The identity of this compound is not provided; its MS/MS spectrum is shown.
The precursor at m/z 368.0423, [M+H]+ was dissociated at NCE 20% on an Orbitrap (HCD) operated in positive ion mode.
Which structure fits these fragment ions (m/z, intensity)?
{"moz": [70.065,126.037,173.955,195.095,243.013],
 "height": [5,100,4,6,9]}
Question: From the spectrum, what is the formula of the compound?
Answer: C15H18BrN3OS
Question: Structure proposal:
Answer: Cc1nc(C)c(CN2CCC(Oc3ccncc3Br)C2)s1
